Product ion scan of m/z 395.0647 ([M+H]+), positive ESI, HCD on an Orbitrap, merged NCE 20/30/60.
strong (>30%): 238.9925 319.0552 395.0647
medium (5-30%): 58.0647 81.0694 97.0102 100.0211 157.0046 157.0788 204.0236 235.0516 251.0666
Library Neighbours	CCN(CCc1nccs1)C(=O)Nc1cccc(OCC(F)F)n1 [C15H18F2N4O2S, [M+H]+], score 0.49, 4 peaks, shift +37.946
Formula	C18H19ClN2O2S2
Rdbe	10
Smiles	S=C1NC(C)(C)CC2(CC(c3cccs3)c3cc(Cl)c(O)cc3O2)N1
